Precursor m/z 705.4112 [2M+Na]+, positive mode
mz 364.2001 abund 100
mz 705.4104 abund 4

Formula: C20H27N3O2
Precursor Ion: C40H54N6NaO4+
Instrument: Bruker timsTOF Pro 2
Collision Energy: stepped 20/40/60 eV
Ccs: 258.6
